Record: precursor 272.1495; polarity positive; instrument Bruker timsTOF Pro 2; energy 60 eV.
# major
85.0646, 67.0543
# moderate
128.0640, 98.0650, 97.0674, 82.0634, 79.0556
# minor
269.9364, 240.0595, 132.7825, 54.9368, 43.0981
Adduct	[M+H]+
Formula	C13H21NO5
Smiles	O=C(NCC1(C(=O)O)CCOCC1)C1CCCCO1
